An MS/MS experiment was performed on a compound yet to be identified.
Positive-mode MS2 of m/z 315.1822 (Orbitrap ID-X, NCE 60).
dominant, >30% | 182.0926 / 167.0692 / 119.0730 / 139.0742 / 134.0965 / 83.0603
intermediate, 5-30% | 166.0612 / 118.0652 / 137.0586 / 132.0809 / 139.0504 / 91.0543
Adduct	[M+H]+
Formula	C17H22N4O2
Smiles	COc1cc(OC)nc(N2CCN(c3cccc(C)c3)CC2)n1
